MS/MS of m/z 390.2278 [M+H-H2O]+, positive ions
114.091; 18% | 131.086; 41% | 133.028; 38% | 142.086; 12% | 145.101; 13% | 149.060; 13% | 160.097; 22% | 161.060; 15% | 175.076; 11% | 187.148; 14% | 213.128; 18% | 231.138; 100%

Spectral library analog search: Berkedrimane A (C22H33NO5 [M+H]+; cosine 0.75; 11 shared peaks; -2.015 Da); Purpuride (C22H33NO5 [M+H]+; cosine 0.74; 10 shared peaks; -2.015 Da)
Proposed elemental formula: C22H33NO6
Q: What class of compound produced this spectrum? Organoheterocyclic compounds / Naphthofurans
Compound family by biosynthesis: Terpenoids / Sesquiterpenoids
Library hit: Berkedrimane B
Output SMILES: CC(=O)NC(C(=O)OC1CCC(C)(C)C2CC=C3C(=O)OCC3(O)C12C)C(C)C
Instrument: Orbitrap ID-X
Collision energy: NCE 20
